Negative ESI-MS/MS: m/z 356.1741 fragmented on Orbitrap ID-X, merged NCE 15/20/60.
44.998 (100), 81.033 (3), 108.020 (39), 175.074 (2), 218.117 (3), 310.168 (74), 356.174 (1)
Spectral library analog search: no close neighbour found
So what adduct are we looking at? [M+HCOO]-
What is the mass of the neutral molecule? 311.1746
Formula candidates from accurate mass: C15H26N3O2P (-1.2 ppm), C17H21N5O (+4.1 ppm), C12H27FN3O3P (-4.9 ppm); 10 CHNOPSFCl formulas within 5 ppm
Provide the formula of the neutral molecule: C17H21N5O
Common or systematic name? rac-(1R,5R,6S)-6-amino-N-{1-[(pyridin-3-yl)methyl]-1H-pyrazol-4-yl}bicyclo[3.2.0]heptane-3-carboxamide
Give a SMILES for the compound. c1(NC(=O)C2CC3CC(N)C3C2)cnn(Cc2cccnc2)c1
